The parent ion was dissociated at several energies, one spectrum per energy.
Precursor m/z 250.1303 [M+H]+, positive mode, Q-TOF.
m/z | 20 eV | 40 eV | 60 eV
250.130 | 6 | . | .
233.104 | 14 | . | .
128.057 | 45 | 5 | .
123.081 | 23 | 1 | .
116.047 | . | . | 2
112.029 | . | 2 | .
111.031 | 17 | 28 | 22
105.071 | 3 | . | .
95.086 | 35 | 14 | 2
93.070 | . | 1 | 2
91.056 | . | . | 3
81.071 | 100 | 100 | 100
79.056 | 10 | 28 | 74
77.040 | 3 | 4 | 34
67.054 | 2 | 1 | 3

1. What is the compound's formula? C11H15N5O2
2. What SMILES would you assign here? C(C(=O)Nc1nn[nH]c1C(N)=O)C1C=CCCC1
